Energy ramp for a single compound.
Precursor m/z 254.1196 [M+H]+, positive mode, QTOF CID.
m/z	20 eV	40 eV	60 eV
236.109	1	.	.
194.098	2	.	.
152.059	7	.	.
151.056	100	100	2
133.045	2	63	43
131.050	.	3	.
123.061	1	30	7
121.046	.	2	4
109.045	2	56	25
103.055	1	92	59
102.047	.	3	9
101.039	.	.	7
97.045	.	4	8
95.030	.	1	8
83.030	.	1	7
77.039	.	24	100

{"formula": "C13H16FNO3", "smiles": "CCc1ccc(F)cc1C(=O)NC(C)CC(=O)O", "name": "3-[(2-ethyl-5-fluorophenyl)formamido]butanoic acid"}
